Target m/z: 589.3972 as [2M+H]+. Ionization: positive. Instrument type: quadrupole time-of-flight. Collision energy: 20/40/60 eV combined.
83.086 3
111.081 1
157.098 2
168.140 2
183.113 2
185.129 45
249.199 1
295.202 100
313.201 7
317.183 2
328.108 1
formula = C16H26N2O3
fragments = 295.202 C16H27N2O3+; 185.129 C9H17N2O2+
groups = lactone, amide, tertiary amine
smiles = O=C1OCCC1N1CCCN(C(=O)CC2CCCC2)CC1
name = 3-[4-(2-cyclopentylacetyl)-1,4-diazepan-1-yl]oxolan-2-one
